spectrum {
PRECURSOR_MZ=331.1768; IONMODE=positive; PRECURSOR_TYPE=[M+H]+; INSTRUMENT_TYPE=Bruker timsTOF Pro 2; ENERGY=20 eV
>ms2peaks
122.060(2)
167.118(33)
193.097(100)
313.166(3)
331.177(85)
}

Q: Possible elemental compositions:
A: C17H22N4O3 (+1.0 ppm), C13H27FO8 (+1.6 ppm), C15H27N2O4P (-4.0 ppm), C15H19FN8 (-6.5 ppm); 41 CHNOPSFCl formulas within 10 ppm
Q: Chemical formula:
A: C17H22N4O3
Q: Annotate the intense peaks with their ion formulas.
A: 313.166 C17H21N4O2+, 193.097 C10H13N2O2+, 167.118 C9H15N2O+
Q: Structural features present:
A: amide; methoxy; pyridine; imidazole
Q: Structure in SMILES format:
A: COc1ccc(CNC(=O)C2CCCOC2c2nccn2C)nc1
Q: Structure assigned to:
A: (2R,3R)-N-[(5-methoxypyridin-2-yl)methyl]-2-(1-methyl-1H-imidazol-2-yl)oxane-3-carboxamide
